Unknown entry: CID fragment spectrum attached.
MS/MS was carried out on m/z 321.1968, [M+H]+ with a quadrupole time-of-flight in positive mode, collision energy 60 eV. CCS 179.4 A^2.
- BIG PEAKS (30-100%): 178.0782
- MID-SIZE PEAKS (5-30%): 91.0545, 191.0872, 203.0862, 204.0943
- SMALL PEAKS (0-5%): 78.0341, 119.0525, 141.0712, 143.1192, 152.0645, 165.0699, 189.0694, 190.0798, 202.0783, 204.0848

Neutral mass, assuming [M+H]+: 321.1968 - 1.0073 = 320.1895 Da.
Candidates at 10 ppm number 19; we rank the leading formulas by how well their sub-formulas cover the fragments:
C21H24N2O +2.1 ppm, 98%
C14H21FN8 +6.9 ppm, 95%
C13H28N4O3S +4.1 ppm, 92%
C11H22F2N8O +3.3 ppm, 30%
C18H25FN2O2 -1.5 ppm, 22%
Result: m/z 143.1192 explained (C7H15N2O+, C21H24N2O); not explained (C14H21FN8).
Best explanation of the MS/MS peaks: C21H24N2O (+2.1 ppm, RDBE 11).
Fragment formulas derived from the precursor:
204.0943 C16H12+, loss of C5H13N2O
203.0862 C16H11+, loss of C5H14N2O
191.0872 C15H11+, loss of C6H14N2O
178.0782 C14H10+, loss of C7H15N2O
91.0545 C7H7+, loss of C14H18N2O; benzyl/tropylium
Fragment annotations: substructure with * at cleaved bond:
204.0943 *C1CC2c3ccccc3C1c1ccccc12
203.0862 *C1CC2c3ccccc3C1c1ccccc12
191.0872 *CC1c2ccccc2C(*)c2ccccc21
178.0782 *C1c2ccccc2C(*)c2ccccc21
It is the C21H24N2O compound drawn as CCCNC(=O)NCC1CC2c3ccccc3C1c1ccccc12.
This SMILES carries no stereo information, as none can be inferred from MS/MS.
